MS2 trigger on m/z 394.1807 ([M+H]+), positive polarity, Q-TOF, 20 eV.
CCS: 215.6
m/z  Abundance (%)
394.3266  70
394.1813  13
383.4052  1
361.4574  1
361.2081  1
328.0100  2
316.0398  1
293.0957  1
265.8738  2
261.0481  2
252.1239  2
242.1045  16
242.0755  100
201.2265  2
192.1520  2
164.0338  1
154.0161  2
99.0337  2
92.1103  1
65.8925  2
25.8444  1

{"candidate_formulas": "C12H24F5N7S (0.0 ppm), C19H25ClFN5O (+0.7 ppm), C21H28ClNO4 (+7.0 ppm), C19H30ClF2NOS (+7.5 ppm); 90 CHNOPSFCl formulas within 10 ppm", "formula": "C19H25ClFN5O", "fragments": "242.0755 C12H14ClFNO+", "name": "2-(3-chloro-4-fluorophenyl)-4-[1-(1-cyclohexyl-1H-1,2,3,4-tetrazol-5-yl)ethyl]morpholine", "smiles": "CC(c1nnnn1C1CCCCC1)N1CCOC(c2ccc(F)c(Cl)c2)C1"}
